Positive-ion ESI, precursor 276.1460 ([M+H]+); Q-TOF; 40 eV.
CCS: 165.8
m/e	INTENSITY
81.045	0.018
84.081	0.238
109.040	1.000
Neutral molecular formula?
C13H17N5O2
Major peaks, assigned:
109.040 C5H5N2O+; 84.081 C5H10N+
Can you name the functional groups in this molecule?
amide; pyrazole
Give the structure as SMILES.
Cc1c[nH]nc1C(=O)NC1CCCC1Oc1cn[nH]c1
